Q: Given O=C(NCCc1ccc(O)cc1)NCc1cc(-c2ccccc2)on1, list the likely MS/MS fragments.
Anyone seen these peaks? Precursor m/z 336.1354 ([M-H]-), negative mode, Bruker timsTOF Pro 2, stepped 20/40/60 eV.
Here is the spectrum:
102.0353 12
126.0353 3 C9H4N-
136.0769 8 C8H10NO-
144.0458 100 C9H6NO-
336.1356 10 C19H18N3O3-
